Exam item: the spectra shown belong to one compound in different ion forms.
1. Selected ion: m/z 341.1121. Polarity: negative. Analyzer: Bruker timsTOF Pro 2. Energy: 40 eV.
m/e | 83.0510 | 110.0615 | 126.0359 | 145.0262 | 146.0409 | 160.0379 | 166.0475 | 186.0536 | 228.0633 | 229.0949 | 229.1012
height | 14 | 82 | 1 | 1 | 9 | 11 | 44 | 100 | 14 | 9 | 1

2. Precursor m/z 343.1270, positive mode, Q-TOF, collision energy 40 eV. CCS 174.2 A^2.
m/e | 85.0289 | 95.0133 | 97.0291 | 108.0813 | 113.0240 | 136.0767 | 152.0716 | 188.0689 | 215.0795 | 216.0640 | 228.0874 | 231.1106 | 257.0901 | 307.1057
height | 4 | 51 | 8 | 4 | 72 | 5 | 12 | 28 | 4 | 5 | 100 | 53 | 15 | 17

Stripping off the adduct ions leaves 342.1194 from 341.1121 as [M-H]-; 342.1197 from 343.1270 as [M+H]+.
Formula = C16H17F3N2O3
Fragments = from the [M+H]+ precursor, 307.1057 C16H14F3N2O+, 257.0901 C12H12F3N2O+, 231.1106 C11H14F3N2+, 188.0689 C9H9F3N+, 113.0240 C5H5O3+
Smiles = c1cc(C(F)(F)F)ccc1N1CCN(C(=O)C2(C(=O)O)CC2)CC1
Name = 1-{4-[4-(trifluoromethyl)phenyl]piperazine-1-carbonyl}cyclopropane-1-carboxylic acid
